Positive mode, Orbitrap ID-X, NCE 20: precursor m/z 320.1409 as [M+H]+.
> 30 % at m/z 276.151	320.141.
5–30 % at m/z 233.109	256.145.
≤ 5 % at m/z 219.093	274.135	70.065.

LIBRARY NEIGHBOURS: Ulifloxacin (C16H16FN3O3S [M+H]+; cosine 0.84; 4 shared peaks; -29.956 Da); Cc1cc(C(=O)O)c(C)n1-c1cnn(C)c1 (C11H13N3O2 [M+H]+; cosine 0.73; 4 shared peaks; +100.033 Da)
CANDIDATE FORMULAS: C16H18FN3O3 (+1.3 ppm), C13H23Cl2N5 (+1.8 ppm), C14H23FNO4P (-3.9 ppm); 22 CHNOPSFCl formulas within 5 ppm
FORMULA: C16H18FN3O3
CLASS: Organoheterocyclic compounds > Quinolines and derivatives > Quinoline carboxylic acids
SMILES: CCn1cc(C(=O)O)c(=O)c2cc(F)c(N3CCNCC3)cc21
NAME: norfloxacin
